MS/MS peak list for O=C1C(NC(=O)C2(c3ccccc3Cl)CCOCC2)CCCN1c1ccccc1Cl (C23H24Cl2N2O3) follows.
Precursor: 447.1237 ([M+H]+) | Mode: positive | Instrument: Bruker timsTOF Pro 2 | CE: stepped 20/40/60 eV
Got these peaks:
strong (>30%): 125.0161 195.0581 447.1239
medium (5-30%): 139.0320 151.0320 177.0476 180.0585 225.0798
Ion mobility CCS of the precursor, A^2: 200.2
